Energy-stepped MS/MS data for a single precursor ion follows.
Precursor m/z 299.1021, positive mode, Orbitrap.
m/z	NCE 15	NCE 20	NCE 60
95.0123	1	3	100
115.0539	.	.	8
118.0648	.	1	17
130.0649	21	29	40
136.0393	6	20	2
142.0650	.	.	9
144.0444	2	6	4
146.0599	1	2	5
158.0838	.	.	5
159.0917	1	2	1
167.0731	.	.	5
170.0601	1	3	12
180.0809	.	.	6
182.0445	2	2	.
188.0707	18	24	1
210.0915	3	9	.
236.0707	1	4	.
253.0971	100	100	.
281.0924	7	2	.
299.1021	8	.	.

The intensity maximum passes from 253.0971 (C15H13N2O2+) at low energy to 95.0123 (C5H3O2+) at high energy.
Q: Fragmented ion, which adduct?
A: [M+H]+
Q: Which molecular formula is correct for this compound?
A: C16H14N2O4
Q: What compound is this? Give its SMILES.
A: O=C(NC(Cc1c[nH]c2ccccc12)C(=O)O)c1ccco1
